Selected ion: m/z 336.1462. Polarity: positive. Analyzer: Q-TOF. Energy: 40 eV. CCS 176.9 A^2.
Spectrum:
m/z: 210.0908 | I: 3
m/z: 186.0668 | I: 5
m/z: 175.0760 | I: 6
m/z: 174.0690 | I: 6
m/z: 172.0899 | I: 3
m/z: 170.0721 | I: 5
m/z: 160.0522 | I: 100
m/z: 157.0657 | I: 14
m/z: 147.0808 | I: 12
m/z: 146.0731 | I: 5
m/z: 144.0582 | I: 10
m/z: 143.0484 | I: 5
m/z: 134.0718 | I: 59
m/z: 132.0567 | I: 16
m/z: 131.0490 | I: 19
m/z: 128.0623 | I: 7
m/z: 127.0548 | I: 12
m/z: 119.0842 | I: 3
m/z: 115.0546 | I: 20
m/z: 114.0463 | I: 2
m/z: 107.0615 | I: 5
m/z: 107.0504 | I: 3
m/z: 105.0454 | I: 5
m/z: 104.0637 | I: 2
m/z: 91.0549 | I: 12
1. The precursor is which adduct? [M+H]+
2. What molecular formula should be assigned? C18H17N5O2
3. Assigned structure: COc1cccc(C2CC2C(=O)Nc2cccc(-n3cnnn3)c2)c1
